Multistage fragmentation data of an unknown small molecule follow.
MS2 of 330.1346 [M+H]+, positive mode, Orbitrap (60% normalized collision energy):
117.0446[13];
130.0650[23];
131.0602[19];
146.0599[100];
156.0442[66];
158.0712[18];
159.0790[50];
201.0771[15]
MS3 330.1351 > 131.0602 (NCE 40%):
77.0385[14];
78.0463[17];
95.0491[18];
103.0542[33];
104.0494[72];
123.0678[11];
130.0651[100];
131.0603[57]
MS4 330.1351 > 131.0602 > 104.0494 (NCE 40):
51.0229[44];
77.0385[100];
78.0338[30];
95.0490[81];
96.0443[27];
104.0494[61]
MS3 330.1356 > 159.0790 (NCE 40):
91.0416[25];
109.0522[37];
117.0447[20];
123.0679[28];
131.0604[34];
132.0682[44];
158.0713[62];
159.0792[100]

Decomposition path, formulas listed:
C19H16N5O+ -(C10H7N2O)-> C9H9N3+
MolecularFormula: C19H15N5O. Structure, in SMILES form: c1(C(=O)NCc2ccnc(-n3ccnc3)c2)cncc2ccccc12.
